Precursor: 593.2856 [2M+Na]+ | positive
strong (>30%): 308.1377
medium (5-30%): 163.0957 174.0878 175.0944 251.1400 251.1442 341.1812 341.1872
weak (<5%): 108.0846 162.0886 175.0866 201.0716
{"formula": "C16H19N3O2", "fragments": "308.1377 C16H19N3NaO2+; 175.0866 C10H11N2O+", "smiles": "C=C(C)CCNC(=O)c1ccc2[nH]c(=O)n(C3CC3)c2c1", "instrument": "Bruker timsTOF Pro 2", "collision_energy": "40 eV", "ccs": "246.2"}
